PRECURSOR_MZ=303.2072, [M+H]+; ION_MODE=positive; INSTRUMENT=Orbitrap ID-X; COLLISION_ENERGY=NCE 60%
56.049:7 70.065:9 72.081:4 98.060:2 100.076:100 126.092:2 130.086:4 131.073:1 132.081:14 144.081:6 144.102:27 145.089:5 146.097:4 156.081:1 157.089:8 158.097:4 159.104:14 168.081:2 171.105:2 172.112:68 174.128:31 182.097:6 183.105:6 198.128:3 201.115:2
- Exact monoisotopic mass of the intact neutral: 302.1994
- Possible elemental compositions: C18H26N2O2 (+1.6 ppm), C15H27FN2O3 (-2.1 ppm), C8H24F2N8O2 (+3.0 ppm), C16H31O3P (-3.8 ppm), C13H27ClN6 (+4.5 ppm); 7 CHNOPSFCl formulas within 5 ppm
- What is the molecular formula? C18H26N2O2
- Which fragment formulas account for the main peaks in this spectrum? 174.128 C12H16N+, 172.112 C12H14N+, 100.076 C5H10NO+
- What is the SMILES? C1COCCN1CC(O)Cn1c(C)c(C)c2cc(C)ccc21
